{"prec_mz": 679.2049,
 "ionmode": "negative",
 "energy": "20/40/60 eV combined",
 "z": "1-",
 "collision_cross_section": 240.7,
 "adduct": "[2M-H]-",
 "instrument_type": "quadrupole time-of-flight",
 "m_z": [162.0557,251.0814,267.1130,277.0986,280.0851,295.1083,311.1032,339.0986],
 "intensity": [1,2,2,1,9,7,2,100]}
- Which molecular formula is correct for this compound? C18H16N2O5
- Identify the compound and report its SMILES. c1(C(=O)O)cccc(CNC(=O)c2cccc3c2OC(C)C(=O)N3)c1
